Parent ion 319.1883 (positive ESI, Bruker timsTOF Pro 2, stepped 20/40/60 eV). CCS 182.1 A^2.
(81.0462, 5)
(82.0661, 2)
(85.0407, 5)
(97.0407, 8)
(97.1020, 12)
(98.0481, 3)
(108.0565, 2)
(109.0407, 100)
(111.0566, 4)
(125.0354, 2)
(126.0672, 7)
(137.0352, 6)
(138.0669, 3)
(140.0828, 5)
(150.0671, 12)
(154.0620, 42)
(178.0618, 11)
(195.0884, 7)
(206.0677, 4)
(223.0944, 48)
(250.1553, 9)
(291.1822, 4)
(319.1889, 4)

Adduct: [M+H]+
Formula: C15H22N6O2
Fragments: 223.0944 C8H11N6O2+; 150.0671 C7H8N3O+; 126.0672 C5H8N3O+; 109.0407 C5H5N2O+; 97.1020 C7H13+; 97.0407 C4H5N2O+; 85.0407 C3H5N2O+; 81.0462 C4H5N2+
Smiles: Cc1nnc(Cn2nnc(C(=O)NC(C)C3CCCC3)c2C)o1
